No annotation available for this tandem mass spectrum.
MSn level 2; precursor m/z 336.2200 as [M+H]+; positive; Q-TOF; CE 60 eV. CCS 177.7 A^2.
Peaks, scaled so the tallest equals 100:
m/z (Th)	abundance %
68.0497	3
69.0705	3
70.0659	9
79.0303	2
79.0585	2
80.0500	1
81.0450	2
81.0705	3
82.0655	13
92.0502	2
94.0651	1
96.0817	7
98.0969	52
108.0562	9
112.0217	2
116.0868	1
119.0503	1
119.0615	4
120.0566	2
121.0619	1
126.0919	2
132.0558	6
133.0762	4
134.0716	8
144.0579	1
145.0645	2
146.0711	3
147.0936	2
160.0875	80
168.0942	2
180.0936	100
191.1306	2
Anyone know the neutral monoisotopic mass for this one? 335.2121
What's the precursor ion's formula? C17H27FN5O+
Q: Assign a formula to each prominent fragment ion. 180.0936 C9H11FN3+; 134.0716 C7H8N3+; 98.0969 C6H12N+; 82.0655 C5H8N+; 70.0659 C4H8N+
The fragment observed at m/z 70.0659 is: C4H8N+
Which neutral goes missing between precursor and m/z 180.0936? C8H16N2O
Any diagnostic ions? 70.0659 = pyrrolinium (proline/pyrrolidine immonium)
Chemical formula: C17H26FN5O
How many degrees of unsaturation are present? 7
Contained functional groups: amide, secondary amine, piperidine, pyrrolidine, pyrimidine
Write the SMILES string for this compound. CC1NCCCC1C(=O)N(C)CC1CC(F)CN1c1ccncn1
